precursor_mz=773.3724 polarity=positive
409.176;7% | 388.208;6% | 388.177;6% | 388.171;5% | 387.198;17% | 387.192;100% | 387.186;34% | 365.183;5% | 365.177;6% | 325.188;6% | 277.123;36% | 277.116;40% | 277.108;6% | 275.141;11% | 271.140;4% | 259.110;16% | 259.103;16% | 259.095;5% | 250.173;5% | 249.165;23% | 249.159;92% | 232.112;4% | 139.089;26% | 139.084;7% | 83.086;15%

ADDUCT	[2M+H]+
FORMULA	C21H26N2O5
FRAGMENTS	387.192 C21H27N2O5+; 249.159 C14H21N2O2+; 83.086 C6H11+
GROUPS	carboxylic acid, amide, methoxy, benzene ring
SMILES	COc1ccc(NC(=O)C2(C(=O)O)CC=CC2)cc1NC(=O)C1CCCCC1
INSTRUMENT	Bruker timsTOF Pro 2
COLLISION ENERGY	20/40/60 eV combined
